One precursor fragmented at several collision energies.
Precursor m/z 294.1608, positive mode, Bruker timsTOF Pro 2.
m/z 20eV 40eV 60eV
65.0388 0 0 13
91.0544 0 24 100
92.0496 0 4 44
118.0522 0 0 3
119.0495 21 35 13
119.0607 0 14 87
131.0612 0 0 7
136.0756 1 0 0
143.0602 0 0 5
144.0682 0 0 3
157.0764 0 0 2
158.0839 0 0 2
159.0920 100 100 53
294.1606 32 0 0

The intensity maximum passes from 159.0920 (C10H11N2+) at low energy to 91.0544 (C7H7+) at high energy.
Give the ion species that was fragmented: [M+H]+. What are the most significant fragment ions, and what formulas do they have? 159.0920 C10H11N2+; 119.0607 C7H7N2+; 119.0495 C8H7O+; 92.0496 C6H6N+; 91.0544 C7H7+. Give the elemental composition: C18H19N3O. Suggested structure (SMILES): c1ccc2nc(C(C)(C)NC(=O)c3ccccc3C)[nH]c2c1.
